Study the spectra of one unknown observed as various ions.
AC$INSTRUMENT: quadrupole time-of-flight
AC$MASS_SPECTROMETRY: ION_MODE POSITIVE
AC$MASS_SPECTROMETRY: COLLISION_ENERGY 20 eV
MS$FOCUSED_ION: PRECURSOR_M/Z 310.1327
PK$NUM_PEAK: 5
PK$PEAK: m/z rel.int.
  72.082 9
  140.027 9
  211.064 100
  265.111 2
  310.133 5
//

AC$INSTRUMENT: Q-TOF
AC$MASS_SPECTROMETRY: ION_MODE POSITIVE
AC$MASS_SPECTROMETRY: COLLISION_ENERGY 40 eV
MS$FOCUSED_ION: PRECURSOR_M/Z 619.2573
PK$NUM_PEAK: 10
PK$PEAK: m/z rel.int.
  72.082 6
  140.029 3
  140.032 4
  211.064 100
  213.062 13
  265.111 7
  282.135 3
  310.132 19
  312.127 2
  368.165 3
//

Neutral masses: 309.1254 from 310.1327 as [M+H]+; 309.1250 from 619.2573 as [2M+H]+.
Formula	C15H20ClN3O2
Fragments	from the [M+H]+ precursor, 211.064 C10H12ClN2O+; 140.027 C7H7ClN+; 72.082 C4H10N+
Smiles	C1(=O)C(NC(=O)C(N)C(C)C)CCN1c1ccccc1Cl
Name	(2S)-2-amino-N-[1-(2-chlorophenyl)-2-oxopyrrolidin-3-yl]-3-methylbutanamide
